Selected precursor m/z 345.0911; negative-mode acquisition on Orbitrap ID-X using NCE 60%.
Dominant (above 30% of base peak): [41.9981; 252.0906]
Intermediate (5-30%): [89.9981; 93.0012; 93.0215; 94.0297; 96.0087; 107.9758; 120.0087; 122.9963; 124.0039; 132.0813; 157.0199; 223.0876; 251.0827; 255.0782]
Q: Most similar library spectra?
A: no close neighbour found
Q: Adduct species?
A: [M-H]-
Q: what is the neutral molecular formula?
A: C17H18N2O4S
Q: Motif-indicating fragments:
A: 41.9981 = cyanate
Q: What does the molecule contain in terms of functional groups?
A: amide, sulfone, benzene ring, pyridine
Q: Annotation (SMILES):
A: CCS(=O)(=O)c1c[nH]c(=O)c(C(=O)N2CCCc3ccccc32)c1
